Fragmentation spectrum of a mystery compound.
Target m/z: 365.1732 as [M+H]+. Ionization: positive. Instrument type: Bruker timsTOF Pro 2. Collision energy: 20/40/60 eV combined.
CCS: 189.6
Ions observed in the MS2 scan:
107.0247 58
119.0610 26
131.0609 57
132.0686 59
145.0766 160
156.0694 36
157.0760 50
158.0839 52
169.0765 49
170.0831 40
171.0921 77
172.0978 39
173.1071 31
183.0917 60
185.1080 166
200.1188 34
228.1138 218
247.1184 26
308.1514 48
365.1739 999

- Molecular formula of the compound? C19H20N6O2
- Please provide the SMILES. Cn1c(N2CCCC(c3nc4ccccc4[nH]3)C2)c(C#N)c(=O)n(C)c1=O
